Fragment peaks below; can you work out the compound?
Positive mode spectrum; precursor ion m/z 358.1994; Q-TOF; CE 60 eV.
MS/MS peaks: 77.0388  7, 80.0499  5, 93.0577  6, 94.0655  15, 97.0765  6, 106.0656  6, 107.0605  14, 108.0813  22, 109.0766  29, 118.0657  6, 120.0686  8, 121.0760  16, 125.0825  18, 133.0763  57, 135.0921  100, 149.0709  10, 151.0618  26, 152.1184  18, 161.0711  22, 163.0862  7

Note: [M+H]+ assumed; M = 358.1994 - 1.0073 = 357.1921 Da.
Searched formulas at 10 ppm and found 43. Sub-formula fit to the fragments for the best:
C14H24FN7O3 -1.0 ppm, 100%
C17H23N7O2 +2.2 ppm, 100%
C15H28N5O3P -2.4 ppm, 100%
C16H28ClN5O2 -2.9 ppm, 94%
C14H27N7O2S -7.2 ppm, 100%
Equal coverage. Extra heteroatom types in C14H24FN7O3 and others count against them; C17H23N7O2 stands (+2.2 ppm, RDBE 10).
Working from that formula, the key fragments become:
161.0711 C9H9N2O+, loss of C8H15N5O
152.1184 C8H14N3+, loss of C9H10N4O2
151.0618 C6H7N4O+, loss of C11H17N3O
135.0921 C8H11N2+, loss of C9H13N5O2
133.0763 C8H9N2+, loss of C9H15N5O2
125.0825 C5H9N4+, loss of C12H15N3O2
121.0760 C7H9N2+, loss of C10H15N5O2
109.0766 C6H9N2+, loss of C11H15N5O2
94.0655 C6H8N+, loss of C11H16N6O2
Putative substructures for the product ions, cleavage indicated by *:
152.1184 *C(c1cnn(C)c1C)N(*)CC
151.0618 *C(=O)Nc1nncn1C1CC1
125.0825 *Nc1nncn1C1CC1
109.0766 *C(*)c1cnn(C)c1C
Candidate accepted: CCN1C(=O)CC(C(=O)Nc2nncn2C2CC2)C1c1cnn(C)c1C, C17H23N7O2.
